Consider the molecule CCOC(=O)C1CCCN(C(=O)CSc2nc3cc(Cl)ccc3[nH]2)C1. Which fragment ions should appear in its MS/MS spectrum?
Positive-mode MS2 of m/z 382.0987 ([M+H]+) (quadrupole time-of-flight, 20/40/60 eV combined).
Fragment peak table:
(82.0650,4%), (84.0806,19%), (112.0761,15%), (153.0218,28%),
(158.1182,100%), (182.9783,9%), (196.9939,47%), (224.9889,53%),
(382.0997,20%)
